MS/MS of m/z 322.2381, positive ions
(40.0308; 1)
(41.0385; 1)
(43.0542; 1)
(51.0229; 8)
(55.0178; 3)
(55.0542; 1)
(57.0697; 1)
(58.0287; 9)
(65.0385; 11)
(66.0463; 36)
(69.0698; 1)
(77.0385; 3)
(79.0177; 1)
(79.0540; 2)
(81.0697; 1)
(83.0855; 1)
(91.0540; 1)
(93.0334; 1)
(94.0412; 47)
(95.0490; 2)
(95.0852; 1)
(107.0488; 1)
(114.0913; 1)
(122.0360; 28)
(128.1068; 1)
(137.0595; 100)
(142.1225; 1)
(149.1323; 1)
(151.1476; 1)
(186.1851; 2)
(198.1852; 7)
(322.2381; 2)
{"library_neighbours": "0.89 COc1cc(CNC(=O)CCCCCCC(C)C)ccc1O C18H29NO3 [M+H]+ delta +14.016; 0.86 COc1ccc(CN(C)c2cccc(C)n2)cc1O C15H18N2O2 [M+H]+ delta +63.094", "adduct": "[M+H]+", "formula": "C19H31NO3", "fragments": "137.0595 C8H9O2+, 122.0360 C7H6O2+, 94.0412 C6H6O+, 66.0463 C5H6+, 65.0385 C5H5+", "rdbe": "5", "class": "Benzenoids / Phenols", "name": "homodihydrocapsaicin", "smiles": "COc1cc(CNC(=O)CCCCCCCC(C)C)ccc1O", "instrument": "Orbitrap ID-X, MSn scans merged into one pseudo-MS2", "collision_energy": "NCE 15/20/40/60 merged"}
